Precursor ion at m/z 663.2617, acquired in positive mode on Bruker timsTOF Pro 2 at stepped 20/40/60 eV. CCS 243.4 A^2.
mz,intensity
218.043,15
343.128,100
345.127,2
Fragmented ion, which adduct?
[2M+Na]+
Assigned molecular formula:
C16H20N2O5
Predicted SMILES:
O=C1NCCCc2occ(C(=O)N3CCCCC3CC(=O)O)c21
